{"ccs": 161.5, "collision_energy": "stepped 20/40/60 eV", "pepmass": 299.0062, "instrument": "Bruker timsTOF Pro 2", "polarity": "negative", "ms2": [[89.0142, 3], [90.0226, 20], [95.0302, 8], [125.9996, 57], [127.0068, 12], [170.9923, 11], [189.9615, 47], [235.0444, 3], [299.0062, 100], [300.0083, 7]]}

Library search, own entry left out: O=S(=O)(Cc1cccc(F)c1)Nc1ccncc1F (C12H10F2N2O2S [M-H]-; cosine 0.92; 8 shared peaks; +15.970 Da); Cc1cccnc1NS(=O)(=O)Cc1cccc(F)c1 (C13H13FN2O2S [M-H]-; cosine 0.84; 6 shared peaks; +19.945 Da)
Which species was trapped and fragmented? [M-H]-
Monoisotopic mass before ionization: 300.0136
Candidate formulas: C12H10ClFN2O2S (-0.3 ppm), C8H13Cl2F3O4 (-2.7 ppm), C13H11ClFO3P (+5.5 ppm), C7H12F4O4S2 (+7.2 ppm), C11H7F2N2O4P (+7.8 ppm); 74 CHNOPSFCl formulas within 10 ppm
Top-ranked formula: C12H10ClFN2O2S
Suggested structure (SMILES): O=S(=O)(Cc1cccc(F)c1)Nc1cc(Cl)ccn1
